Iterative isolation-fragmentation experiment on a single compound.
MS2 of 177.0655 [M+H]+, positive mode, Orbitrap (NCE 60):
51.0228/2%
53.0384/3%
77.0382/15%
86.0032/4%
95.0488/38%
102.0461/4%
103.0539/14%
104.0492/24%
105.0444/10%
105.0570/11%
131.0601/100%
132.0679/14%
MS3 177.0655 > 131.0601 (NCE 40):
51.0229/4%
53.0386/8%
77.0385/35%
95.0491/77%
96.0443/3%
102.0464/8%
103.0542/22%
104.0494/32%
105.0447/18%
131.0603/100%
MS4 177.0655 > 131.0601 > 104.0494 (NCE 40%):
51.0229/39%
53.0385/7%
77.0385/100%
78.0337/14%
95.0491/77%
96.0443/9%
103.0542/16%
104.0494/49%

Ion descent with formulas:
C9H9N2O2+ -(CH2O2)-> C8H7N2+ -(CHN)-> C7H6N+
Chemical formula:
C9H8N2O2
Putative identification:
2-(1H-indazol-6-yl)acetic acid
Structure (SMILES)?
O=C(O)Cc1ccc2cn[nH]c2c1
